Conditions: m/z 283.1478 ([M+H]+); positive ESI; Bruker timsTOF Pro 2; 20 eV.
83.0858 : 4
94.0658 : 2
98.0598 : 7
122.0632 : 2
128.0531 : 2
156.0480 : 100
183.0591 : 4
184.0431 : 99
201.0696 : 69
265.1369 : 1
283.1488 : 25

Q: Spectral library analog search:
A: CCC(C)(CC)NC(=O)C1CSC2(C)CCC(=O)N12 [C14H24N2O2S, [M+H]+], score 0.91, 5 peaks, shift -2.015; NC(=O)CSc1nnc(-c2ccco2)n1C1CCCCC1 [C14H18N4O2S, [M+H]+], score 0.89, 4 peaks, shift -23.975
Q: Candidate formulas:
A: C14H22N2O2S (+1.2 ppm), C16H23ClO2 (+6.6 ppm), C7H19FN8OS (+6.6 ppm); 23 CHNOPSFCl formulas within 10 ppm
Q: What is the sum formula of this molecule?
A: C14H22N2O2S
Q: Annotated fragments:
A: 201.0696 C8H13N2O2S+; 184.0431 C8H10NO2S+; 156.0480 C7H10NOS+; 98.0598 C5H8NO+; 83.0858 C6H11+
Q: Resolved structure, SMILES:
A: O=C(NC1(CC)CCC1)C1CSC2(C)CCC(=O)N12
Q: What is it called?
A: N-(1-ethylcyclobutyl)-7a-methyl-5-oxo-hexahydropyrrolo[2,1-b][1,3]thiazole-3-carboxamide
